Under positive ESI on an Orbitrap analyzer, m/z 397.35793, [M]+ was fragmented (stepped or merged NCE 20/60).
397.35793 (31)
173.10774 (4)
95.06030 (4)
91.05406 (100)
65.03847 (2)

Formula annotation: C27H45N2+
Which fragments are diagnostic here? 91.05406 = benzyl/tropylium
Classification: Imidazoles
Q: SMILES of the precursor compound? CCCCCCCCCCCCCCCCn1cc[n+](Cc2ccccc2)c1C
